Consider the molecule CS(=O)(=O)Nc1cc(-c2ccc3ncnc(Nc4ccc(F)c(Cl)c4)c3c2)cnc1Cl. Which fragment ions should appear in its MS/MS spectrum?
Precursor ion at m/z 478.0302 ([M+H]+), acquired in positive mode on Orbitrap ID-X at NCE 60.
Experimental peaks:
   ProductMz    Abundance
     399.045           66
     398.038            8
     372.034           72
     364.076          100
     363.068            6
     362.060            5
     328.099            7
     219.066            3
